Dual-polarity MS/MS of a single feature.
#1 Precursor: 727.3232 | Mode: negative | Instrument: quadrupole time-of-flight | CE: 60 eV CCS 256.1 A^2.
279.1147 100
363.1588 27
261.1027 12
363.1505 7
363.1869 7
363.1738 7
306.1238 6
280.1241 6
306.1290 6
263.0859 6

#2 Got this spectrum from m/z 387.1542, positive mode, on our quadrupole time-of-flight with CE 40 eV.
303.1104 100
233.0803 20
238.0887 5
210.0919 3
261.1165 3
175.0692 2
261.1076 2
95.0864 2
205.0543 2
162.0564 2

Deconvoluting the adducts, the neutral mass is 364.1652 from 727.3232 as [2M-H]-, 364.1650 from 387.1542 as [M+Na]+.
Question: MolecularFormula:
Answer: C19H20N6O2
Question: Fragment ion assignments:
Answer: from the [M+Na]+ precursor, 303.1104 C17H16N2NaO2+
Question: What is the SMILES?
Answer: n1nc(C(C)NC(=O)c2ccc(C)c(NC(=O)c3ccccc3)c2)n(C)n1
